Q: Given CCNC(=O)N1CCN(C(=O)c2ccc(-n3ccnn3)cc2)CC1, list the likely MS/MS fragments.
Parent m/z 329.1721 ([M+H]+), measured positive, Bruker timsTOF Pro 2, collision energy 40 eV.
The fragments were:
mz 75.023; ab 65; annotation C6H3+
mz 76.032; ab 22; annotation C6H4+
mz 89.039; ab 218; annotation C7H5+
mz 104.026; ab 189
mz 116.050; ab 566; annotation C8H6N+
mz 144.045; ab 1000; annotation C9H6NO+
mz 166.085; ab 51
mz 258.135; ab 39; annotation C13H16N5O+
Collision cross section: 254.2
